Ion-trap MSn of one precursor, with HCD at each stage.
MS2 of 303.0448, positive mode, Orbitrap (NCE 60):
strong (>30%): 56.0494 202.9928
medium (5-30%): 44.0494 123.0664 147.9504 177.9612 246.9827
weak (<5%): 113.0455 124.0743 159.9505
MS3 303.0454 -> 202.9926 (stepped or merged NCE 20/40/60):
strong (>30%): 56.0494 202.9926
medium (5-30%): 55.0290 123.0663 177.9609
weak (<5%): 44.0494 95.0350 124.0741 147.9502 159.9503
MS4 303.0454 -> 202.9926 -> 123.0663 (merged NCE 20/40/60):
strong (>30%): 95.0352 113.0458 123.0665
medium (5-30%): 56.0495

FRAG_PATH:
C10H16BrN4O2+ -(C5H8O2)-> C5H8BrN4+ -(BrH)-> C5H7N4+
{"adduct": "[M+H]+", "formula": "C10H15BrN4O2", "smiles": "CC(C)(C)OC(=O)N1CCn2c(Br)nnc2C1"}
